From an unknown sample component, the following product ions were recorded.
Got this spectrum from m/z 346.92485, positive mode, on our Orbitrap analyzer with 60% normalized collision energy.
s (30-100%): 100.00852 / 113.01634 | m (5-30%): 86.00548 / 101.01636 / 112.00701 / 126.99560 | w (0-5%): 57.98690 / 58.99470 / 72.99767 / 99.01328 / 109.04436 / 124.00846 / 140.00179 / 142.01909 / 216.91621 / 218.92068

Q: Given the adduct [M+H]+, what is the neutral mass? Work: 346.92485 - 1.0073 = 345.9176 Da.
The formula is C11H8BrClN2O2S (-0.8 ppm, RDBE 8).
Formulas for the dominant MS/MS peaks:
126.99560 C4H3N2OS+, loss of C7H6BrClO
113.01634 C4H5N2S+, loss of C7H4BrClO2
112.00701 C6H5Cl+, loss of C5H4BrN2O2S
101.01636 C3H5N2S+, loss of C8H4BrClO2
100.00852 C3H4N2S+, loss of C8H5BrClO2
86.00548 C3H4NS+, loss of C8H5BrClNO2
Substructure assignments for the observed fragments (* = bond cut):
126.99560 *C(=O)Nc1nccs1
112.00701 *c1ccc(Cl)cc1*
101.01636 *Nc1nccs1
100.00852 *Nc1nccs1
Answer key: 2-(2-bromo-4-chlorophenoxy)-N-(1,3-thiazol-2-yl)acetamide (C11H8BrClN2O2S); SMILES O=C(COc1ccc(Cl)cc1Br)Nc1nccs1
